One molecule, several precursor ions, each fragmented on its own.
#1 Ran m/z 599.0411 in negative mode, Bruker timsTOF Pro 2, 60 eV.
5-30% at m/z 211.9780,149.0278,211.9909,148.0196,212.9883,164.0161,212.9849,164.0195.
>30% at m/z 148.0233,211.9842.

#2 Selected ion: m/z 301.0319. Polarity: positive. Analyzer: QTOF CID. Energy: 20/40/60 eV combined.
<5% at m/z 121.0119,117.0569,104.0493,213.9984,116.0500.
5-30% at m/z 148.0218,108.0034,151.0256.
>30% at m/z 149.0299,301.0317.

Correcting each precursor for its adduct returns 300.0242 from 599.0411 as [2M-H]-; 300.0246 from 301.0319 as [M+H]+.
{"formula": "C11H12N2O4S2", "fragments": "from the [M+H]+ precursor, 149.0299 C8H7NS+; 148.0218 C8H6NS+", "smiles": "O=S(=O)(c1ccc2nc(C)sc2c1)N(C)CC(=O)O"}
